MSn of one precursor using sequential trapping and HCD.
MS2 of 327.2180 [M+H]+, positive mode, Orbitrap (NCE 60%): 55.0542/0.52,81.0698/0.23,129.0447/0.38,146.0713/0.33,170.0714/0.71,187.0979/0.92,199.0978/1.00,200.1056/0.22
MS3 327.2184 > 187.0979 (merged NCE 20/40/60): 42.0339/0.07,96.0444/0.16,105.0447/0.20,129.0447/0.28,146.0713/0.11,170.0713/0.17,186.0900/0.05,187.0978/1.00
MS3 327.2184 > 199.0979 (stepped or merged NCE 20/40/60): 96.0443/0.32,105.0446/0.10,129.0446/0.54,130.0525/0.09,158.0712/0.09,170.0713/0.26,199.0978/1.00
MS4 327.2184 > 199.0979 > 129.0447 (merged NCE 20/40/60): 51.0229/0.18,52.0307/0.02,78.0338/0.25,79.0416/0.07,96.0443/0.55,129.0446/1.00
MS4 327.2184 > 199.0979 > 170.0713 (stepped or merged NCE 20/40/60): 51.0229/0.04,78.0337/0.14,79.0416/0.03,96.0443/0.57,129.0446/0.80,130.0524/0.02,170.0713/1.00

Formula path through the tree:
C19H27N4O+ -(C9H16O)-> C10H11N4+
C19H27N4O+ -(C8H16O)-> C11H11N4+ -(C3H6N2)-> C8H5N2+
C19H27N4O+ -(C8H16O)-> C11H11N4+ -(CH3N)-> C10H8N3+
1. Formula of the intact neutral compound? C19H26N4O
2. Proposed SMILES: Cc1nc(NCCC2CC(C)OC(C)C2)cc(-c2ccccn2)n1
